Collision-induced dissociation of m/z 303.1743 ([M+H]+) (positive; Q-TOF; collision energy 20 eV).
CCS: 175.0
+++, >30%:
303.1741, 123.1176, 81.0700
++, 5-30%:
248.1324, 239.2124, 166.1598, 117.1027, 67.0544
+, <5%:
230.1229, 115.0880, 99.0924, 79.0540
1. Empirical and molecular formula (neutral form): C14H26N2O3S
2. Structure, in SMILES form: CCNC(=O)C(C)NS(=O)(=O)CC12CCC(CC1)CC2
